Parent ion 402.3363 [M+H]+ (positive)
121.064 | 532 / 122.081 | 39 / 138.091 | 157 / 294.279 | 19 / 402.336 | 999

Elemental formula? C26H43NO2. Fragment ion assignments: 138.091 C8H12NO+; 121.064 C8H9O+. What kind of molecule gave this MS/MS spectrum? Benzenoids / Phenol ethers. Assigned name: (9Z)-N-[(3-Methoxyphenyl)methyl]-9-octadecenamide. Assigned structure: CCCCCCCCC=CCCCCCCCC(=O)NCc1cccc(OC)c1. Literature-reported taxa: Lepidium meyenii. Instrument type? Orbitrap ID-X. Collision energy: NCE 20%.
